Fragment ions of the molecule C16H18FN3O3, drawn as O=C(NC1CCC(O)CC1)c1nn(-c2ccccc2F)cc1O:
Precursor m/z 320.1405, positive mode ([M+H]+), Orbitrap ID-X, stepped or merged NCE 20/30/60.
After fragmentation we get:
```text
205.041;100
223.051;97
222.067;89
122.040;59
81.070;30
320.141;28
79.054;13
150.035;7
123.035;2
53.039;2
```
